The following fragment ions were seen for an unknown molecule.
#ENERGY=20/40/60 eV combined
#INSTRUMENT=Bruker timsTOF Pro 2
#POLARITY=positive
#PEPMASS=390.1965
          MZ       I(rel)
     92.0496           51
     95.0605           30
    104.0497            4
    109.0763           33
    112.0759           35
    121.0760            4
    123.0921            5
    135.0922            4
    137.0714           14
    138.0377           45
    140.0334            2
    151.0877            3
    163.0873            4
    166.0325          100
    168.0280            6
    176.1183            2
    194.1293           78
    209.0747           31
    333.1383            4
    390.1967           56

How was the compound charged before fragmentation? [M+H]+
Determine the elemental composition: C19H27N5O2S
Annotated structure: CSCc1cccnc1C(=O)N(C)CC1OCCN(C)C1c1cnn(C)c1
